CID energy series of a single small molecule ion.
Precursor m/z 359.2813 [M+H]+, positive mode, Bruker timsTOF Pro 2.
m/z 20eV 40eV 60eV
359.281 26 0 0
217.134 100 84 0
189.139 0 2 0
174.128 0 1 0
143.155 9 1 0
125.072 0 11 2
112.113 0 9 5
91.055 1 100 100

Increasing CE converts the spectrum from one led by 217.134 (C13H17N2O+) to one led by 91.055 (C7H7+).
fragments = 217.134 C13H17N2O+, 125.072 C6H9N2O+, 91.055 C7H7+
formula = C21H34N4O
smiles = CC1CC(N(C)C(=O)NCC2CCCN2Cc2ccccc2)CCN1C
name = 3-[(1-benzylpyrrolidin-2-yl)methyl]-1-(1,2-dimethylpiperidin-4-yl)-1-methylurea
